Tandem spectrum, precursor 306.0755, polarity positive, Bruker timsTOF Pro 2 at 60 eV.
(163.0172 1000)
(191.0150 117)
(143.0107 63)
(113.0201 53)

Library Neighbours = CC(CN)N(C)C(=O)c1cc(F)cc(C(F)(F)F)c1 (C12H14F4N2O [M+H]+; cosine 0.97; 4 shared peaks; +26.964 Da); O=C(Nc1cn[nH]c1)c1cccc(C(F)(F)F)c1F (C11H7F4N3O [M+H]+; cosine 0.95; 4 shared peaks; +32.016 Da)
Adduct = [M+H]+
Formula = C13H11F4NO3
Fragments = 191.0150 C10H4FO3+, 143.0107 C7H2F3+
Smiles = C(F)(F)(F)c1cc(F)cc(C(=O)N2CCC(C(=O)O)C2)c1
